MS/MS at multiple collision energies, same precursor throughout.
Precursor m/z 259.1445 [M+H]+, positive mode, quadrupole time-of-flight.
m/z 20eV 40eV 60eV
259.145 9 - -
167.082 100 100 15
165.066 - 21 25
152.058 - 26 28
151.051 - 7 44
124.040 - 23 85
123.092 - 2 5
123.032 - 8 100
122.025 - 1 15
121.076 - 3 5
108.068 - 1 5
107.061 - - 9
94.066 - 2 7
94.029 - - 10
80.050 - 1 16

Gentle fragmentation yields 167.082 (C8H11N2O2+) as the main ion, while stronger fragmentation makes 123.032 (C6H5NO2+) the main ion.
Top-ranked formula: C15H18N2O2. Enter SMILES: C#CCC(OC(=O)c1ccnc(N(C)C)c1)C1CC1.
